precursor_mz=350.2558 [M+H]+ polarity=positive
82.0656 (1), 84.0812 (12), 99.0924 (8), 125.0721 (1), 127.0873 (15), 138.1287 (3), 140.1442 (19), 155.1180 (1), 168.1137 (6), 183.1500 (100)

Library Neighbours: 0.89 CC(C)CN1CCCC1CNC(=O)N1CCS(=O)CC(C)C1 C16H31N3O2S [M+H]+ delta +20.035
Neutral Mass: 349.2478
Candidate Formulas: C18H31N5O2 (+2.1 ppm), C18H39NOS2 (+3.5 ppm), C15H35N5O2S (-7.5 ppm); 12 CHNOPSFCl formulas within 10 ppm
Formula: C18H31N5O2
Fragments: 183.1500 C10H19N2O+; 140.1442 C9H18N+; 127.0873 C6H11N2O+; 99.0924 C5H11N2+; 84.0812 C5H10N+
Groups: tertiary amine; urea; piperidine; piperazine
Smiles: CC(C)CN1CCC(NC(=O)N2CCN(Cc3ccon3)CC2)CC1
Name: N-[1-(2-methylpropyl)piperidin-4-yl]-4-[(1,2-oxazol-3-yl)methyl]piperazine-1-carboxamide
Instrument: Bruker timsTOF Pro 2
Collision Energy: 40 eV
Ccs: 187.1
